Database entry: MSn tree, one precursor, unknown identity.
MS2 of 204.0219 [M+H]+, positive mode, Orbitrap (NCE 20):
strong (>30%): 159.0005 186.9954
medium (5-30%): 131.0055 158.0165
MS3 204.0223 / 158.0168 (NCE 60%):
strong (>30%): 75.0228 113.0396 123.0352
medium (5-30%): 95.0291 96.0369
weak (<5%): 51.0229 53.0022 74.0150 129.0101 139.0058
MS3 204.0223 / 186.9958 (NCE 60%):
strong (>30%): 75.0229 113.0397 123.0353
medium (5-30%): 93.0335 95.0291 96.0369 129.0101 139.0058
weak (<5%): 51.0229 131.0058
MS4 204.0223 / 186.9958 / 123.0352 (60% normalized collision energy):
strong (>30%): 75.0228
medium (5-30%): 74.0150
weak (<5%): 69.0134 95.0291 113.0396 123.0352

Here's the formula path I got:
C8H8ClFNO2+, minus CH2O2 gives C7H6ClFN+
C8H8ClFNO2+, minus H3N gives C8H5ClFO2+
FORMULA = C8H7ClFNO2
SMILES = NC(C(=O)O)c1ccc(Cl)c(F)c1
